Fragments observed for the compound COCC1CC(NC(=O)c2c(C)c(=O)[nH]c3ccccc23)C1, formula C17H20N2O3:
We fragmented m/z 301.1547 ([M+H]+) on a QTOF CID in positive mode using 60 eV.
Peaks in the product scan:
> 30 %:
103.0551	130.0662 [C9H8N+]
5–30 %:
77.0397 [C6H5+]	115.0550	140.0502 [C10H6N+]	142.0663 [C10H8N+]	159.0683 [C10H9NO+]
CCS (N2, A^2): 172.3
